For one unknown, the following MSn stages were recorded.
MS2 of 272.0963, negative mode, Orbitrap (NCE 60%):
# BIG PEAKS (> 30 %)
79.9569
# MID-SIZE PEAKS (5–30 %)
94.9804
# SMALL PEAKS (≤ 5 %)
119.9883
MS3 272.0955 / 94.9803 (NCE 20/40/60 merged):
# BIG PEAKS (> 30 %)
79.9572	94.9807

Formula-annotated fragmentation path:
C12H18NO4S-, minus C11H15NO gives CH3O3S-
Precursor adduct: [M-H]-. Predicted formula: C12H19NO4S. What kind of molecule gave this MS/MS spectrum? Benzenoids > Benzene and substituted derivatives > Toluenes. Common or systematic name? N-Ethyl-N-(2-hydroxy-3-sulfopropyl)-3-toluidine. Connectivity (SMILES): S(=O)(=O)(O)CC(O)CN(CC)c1cccc(C)c1.
